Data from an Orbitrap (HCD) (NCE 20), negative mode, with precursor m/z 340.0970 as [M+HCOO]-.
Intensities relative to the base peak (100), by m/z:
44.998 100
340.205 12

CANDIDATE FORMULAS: C12H19ClFNO4 (+0.5 ppm), C13H17N3O3S (-0.9 ppm), C8H18ClN7OS (+2.0 ppm), C13H15ClFN5 (-4.1 ppm); 17 CHNOPSFCl formulas within 5 ppm
FORMULA: C13H17N3O3S
SMILES: c1(S(=O)(=O)N(CC(C)O)c2ccccc2)cnn(C)c1
